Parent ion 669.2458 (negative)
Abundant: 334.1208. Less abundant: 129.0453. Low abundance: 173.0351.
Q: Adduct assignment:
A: [2M-H]-
Q: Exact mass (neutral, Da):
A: 335.1270
Q: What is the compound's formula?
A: C19H17N3O3
Q: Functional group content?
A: amide; phenol; benzene ring; pyridine; morpholine
Q: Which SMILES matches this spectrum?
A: O=C(c1ccnc2ccncc12)N1CCOC(c2cccc(O)c2)C1
Q: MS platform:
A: Bruker timsTOF Pro 2
Q: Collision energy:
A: stepped 20/40/60 eV
Q: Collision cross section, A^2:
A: 243.6
